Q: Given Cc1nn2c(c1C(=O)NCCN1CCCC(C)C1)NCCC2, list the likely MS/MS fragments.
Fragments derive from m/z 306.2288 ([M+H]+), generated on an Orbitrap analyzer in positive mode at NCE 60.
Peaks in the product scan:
TALL (above 30% of base peak)	163.098 [C8H11N4+],164.082 [C8H10N3O+]
MEDIUM (5-30%)	126.128 [C8H16N+],135.067 [C6H7N4+],136.051 [C6H6N3O+],207.124 [C10H15N4O+]
SHORT (below 5%)	55.054 [C4H7+],99.055 [C4H7N2O+],110.071 [C5H8N3+],138.103 [C7H12N3+],169.134 [C9H17N2O+]
